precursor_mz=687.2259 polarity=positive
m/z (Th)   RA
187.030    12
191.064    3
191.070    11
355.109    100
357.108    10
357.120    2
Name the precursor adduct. [2M+Na]+
So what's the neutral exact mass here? 332.1195
MolecularFormula: C17H20N2O3S
What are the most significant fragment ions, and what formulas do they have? 187.030 C8H8N2NaS+
Structure, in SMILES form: Cc1ccc2nc(NC(=O)CC3(CC(=O)O)CCCC3)sc2c1
Instrument: Bruker timsTOF Pro 2
Collision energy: 20/40/60 eV combined
Collision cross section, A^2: 259.8
